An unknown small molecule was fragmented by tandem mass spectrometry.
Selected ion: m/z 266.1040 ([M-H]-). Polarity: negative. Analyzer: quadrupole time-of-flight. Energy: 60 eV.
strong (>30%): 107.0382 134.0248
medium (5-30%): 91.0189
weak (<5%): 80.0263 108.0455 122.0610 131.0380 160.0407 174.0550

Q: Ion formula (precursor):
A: C13H16NO5-
Q: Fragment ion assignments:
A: 134.0248 C7H4NO2-; 107.0382 C6H5NO-; 91.0189 C6H3O-
Q: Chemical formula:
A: C13H17NO5
Q: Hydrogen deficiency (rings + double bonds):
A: 6
Q: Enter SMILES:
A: CCC(OC)C(=O)Nc1ccc(C(=O)O)c(OC)c1
Q: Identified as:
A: 2-methoxy-4-(2-methoxybutanamido)benzoic acid
